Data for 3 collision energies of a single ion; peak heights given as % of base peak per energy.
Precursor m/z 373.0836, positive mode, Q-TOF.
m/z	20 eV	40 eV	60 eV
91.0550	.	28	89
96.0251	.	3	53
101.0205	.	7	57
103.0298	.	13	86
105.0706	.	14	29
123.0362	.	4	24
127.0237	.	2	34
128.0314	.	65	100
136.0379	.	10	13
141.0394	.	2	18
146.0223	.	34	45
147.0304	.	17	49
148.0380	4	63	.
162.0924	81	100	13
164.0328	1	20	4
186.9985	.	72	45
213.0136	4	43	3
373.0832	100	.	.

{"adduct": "[M+H]+", "fragments": "148.0380 C6H5F3N+, 146.0223 C6H3F3N+", "formula": "C16H15F3N2O3S", "smiles": "O=S(=O)(c1cccnc1C(F)(F)F)N1CCOCC1c1ccccc1"}
